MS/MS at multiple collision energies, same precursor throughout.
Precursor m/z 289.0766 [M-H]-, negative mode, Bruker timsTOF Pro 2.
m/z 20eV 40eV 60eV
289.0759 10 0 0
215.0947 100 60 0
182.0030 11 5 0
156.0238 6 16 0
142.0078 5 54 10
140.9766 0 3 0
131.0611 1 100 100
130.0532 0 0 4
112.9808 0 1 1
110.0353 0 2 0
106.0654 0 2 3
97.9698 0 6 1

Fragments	182.0030 C6H4N3O2S-; 156.0238 C5H6N3OS-; 142.0078 C4H4N3OS-
Formula	C13H14N4O2S
Smiles	Cc1cccc(NC(=O)CSc2nnc(C)c(O)n2)c1
